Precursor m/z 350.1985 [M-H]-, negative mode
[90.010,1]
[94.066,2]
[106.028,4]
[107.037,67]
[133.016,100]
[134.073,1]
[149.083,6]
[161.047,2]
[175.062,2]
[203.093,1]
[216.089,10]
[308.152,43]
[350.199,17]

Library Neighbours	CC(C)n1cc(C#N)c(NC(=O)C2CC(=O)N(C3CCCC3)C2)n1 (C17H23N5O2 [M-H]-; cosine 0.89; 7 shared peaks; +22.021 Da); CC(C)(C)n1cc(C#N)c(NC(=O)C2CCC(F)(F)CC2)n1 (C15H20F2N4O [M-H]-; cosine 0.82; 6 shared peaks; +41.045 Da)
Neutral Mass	351.2059
Formula	C20H25N5O
Fragments	308.152 C17H18N5O-; 216.089 C10H10N5O-; 149.083 C7H9N4-; 133.016 C5HN4O-; 107.037 C4H3N4-
Neutral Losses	C3H6 (propene) to 308.152
Smiles	C(c1ccccc1)N1CCCC(C(=O)Nc2nn(C(C)C)cc2C#N)C1
Instrument	Bruker timsTOF Pro 2
Collision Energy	40 eV
Ccs	200.0
